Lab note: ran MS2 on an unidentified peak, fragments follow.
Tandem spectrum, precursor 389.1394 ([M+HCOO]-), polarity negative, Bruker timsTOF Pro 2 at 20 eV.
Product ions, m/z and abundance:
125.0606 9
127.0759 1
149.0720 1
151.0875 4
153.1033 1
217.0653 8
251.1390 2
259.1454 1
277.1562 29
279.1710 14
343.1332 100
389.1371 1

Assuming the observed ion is [M+HCOO]-, M is 389.1394 - 44.9982 = 344.1412 Da.
Elemental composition C15H24N2O5S (+1.8 ppm, RDBE 5), picked from 69 formulas within 10 ppm.
Explained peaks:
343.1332 C15H23N2O5S-, loss of formic acid from the adduct (CH2O2)
279.1710 C15H23N2O3-, loss of CH2O4S
277.1562 C15H21N2O3-, loss of CH4O4S
217.0653 C8H13N2O3S-, loss of C8H12O4
125.0606 C7H9O2-, loss of C9H16N2O5S
Structural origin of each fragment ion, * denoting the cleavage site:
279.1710 *CCC(C(=O)NC)C1(*)CN(C(=O)C2(O)CC(C)(C)C2)C1
277.1562 *CCC(C(=O)NC)C1(*)CN(C(=O)C2(O)CC(C)(C)C2)C1
217.0653 *N1CC2(C1)C(C(=O)NC)CCS2(=O)=O
125.0606 *C(=O)C1(O)CC(C)(C)C1
The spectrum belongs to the C15H24N2O5S compound CNC(=O)C1CCS(=O)(=O)C12CN(C(=O)C1(O)CC(C)(C)C1)C2.
